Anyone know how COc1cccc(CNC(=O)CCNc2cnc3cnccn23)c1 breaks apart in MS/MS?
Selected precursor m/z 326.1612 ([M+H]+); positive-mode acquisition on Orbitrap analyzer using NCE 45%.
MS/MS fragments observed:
+++ (30-100%): 147.066 [C7H7N4+]
++ (5-30%): 108.055,121.064 [C8H9O+]
